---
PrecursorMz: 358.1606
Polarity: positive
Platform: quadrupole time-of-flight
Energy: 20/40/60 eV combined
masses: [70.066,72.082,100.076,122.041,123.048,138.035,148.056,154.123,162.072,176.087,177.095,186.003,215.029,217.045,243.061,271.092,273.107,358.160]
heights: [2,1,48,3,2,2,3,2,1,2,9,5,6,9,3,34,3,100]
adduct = [M+H]+
candidate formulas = C16H24FN3O3S (+3.0 ppm), C14H28ClNO7 (-5.9 ppm), C19H23N3O2S (+6.2 ppm), C15H23F4NO4 (-8.4 ppm); 63 CHNOPSFCl formulas within 10 ppm
formula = C16H24FN3O3S
groups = tertiary amine; aniline nitrogen; sulfonamide; benzene ring; morpholine; pyrrolidine; aryl fluoride
smiles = CNS(=O)(=O)c1ccc(N2CCC(CN3CCOCC3)C2)c(F)c1
